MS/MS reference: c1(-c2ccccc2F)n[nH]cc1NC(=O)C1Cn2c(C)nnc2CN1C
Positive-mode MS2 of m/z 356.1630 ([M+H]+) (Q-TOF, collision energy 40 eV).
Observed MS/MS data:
- over 30%: 151.098
- 5 to 30%: 84.056 [C3H6N3+],96.056,110.072,125.083,139.099,178.078 [C9H9FN3+],179.094 [C8H11N4O+],190.079 [C10H9FN3+],204.057 [C10H7FN3O+],232.089 [C12H11FN3O+],232.113,356.164 [C17H19FN7O+]
- up to 5%: 186.047 [C10H5FN3+],202.078 [C11H9FN3+]
Ion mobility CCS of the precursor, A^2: 183.2
